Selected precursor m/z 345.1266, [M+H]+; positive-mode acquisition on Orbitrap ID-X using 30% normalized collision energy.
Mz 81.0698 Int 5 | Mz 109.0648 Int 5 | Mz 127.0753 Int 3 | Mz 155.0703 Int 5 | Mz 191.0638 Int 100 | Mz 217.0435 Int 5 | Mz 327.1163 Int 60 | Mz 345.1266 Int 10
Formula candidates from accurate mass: C18H20N2O3S (-0.4 ppm), C15H24ClF3OS (+1.4 ppm), C10H24N4O5S2 (+1.5 ppm), C18H17F5O (-1.8 ppm); 39 CHNOPSFCl formulas within 5 ppm
Molecular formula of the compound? C18H20N2O3S
Unsaturation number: 10
Can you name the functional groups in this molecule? carboxylic acid, amide, benzene ring, thiazole
What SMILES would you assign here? Cc1ccc(-c2csc(NC(=O)C3CCCCC3C(=O)O)n2)cc1
Name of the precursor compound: 2-{[4-(4-methylphenyl)-1,3-thiazol-2-yl]carbamoyl}cyclohexanecarboxylic acid
